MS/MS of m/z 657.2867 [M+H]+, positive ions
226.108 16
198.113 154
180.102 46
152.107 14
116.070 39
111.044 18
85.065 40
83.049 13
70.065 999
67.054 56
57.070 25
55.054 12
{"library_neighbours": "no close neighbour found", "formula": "C30H44N2O14", "smiles": "O=C(OCOC(=O)C1CCCN1C(=O)CCCCC(=O)N1CCCC1C(=O)OCOC(=O)OC1CCOCC1)OC1CCOCC1", "name": "amyloid P-IN-1", "instrument": "Orbitrap ID-X", "collision_energy": "NCE 60"}
